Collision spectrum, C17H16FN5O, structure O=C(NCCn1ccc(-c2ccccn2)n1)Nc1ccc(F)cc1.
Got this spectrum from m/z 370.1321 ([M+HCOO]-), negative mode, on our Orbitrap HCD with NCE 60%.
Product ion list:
44.9976, 12; 110.0404, 100; 144.0559, 51
